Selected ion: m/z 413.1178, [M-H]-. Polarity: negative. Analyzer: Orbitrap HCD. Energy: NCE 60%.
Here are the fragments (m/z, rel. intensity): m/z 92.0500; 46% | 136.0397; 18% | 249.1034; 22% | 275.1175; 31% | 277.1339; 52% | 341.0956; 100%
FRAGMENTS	341.0956 C18H17N2O3S-; 92.0500 C6H6N-
FORMULA	C21H22N2O5S
SMILES	CCOC(=O)c1ccccc1NS(=O)(=O)c1cc2c3c(c1)CCC(=O)N3CCC2
